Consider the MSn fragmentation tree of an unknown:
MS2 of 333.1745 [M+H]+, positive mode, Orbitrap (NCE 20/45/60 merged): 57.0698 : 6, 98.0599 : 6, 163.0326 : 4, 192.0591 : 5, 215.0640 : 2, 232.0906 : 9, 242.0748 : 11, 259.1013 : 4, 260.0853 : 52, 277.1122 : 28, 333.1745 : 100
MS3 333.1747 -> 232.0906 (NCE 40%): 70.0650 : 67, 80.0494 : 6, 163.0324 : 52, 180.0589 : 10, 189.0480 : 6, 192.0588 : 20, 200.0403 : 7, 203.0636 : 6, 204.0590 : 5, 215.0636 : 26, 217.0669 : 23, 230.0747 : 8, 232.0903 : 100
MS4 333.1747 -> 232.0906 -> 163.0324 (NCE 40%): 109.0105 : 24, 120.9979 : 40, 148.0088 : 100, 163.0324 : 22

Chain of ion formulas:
C17H25N4OS+ -(C5H11NO)-> C12H14N3S+ -(C4H7N)-> C8H7N2S+
Which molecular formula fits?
C17H24N4OS
Proposed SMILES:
C(C)c1cc2c(N3CCC(C(=O)NC(C)(C)C)C3)ncnc2s1
